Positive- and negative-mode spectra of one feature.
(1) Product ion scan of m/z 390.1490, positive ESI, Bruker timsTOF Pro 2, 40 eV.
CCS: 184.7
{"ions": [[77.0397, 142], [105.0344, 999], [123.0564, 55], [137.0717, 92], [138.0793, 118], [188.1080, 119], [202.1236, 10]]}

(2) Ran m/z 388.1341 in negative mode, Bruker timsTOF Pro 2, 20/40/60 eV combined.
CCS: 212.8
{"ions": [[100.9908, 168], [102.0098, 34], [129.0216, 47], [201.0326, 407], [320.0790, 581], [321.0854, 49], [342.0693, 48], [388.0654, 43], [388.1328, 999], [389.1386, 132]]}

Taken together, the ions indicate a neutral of 389.1417 from 390.1490 as [M+H]+; 389.1414 from 388.1341 as [M-H]-.
Formula: C19H23N3O4S
Fragments: from the [M-H]- precursor, 342.0693 C17H14N2O4S-, 201.0326 C7H9N2O3S-
Smiles: COc1cc(CNS(=O)(=O)C2CCCN(C(=O)c3ccccc3)C2)ccn1
